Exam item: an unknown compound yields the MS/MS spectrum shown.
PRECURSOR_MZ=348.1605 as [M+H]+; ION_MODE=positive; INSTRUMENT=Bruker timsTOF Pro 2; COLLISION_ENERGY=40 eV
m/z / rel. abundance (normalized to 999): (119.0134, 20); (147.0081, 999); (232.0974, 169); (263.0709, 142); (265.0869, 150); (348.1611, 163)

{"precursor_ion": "C22H22NO3+", "neutral_losses": "C5H11N (piperidine) to 263.0709", "formula": "C22H21NO3", "rdbe": "13", "name": "3-methyl-2-phenyl-8-(piperidine-1-carbonyl)-4H-chromen-4-one", "smiles": "Cc1c(-c2ccccc2)oc2c(C(=O)N3CCCCC3)cccc2c1=O"}
